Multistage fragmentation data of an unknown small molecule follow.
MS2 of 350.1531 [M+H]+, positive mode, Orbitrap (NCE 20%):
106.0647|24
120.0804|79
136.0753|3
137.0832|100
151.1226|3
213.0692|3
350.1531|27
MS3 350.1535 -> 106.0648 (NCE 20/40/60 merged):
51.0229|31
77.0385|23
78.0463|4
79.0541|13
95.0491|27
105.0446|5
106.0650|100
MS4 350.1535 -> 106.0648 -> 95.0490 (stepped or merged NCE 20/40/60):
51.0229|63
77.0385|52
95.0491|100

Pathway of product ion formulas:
C17H24N3O3S+ -(C10H16N2O3S)-> C7H8N+
- What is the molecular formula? C17H23N3O3S
- Translate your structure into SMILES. Cn1cc(S(=O)(=O)N(CCO)c2ccccc2)c(C2CCCC2)n1
